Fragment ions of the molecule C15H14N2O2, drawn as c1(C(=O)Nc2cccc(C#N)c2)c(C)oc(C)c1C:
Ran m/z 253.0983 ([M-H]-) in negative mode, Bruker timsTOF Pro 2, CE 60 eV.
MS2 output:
90.0350 15 C6H4N-
117.0463 100 C7H5N2-
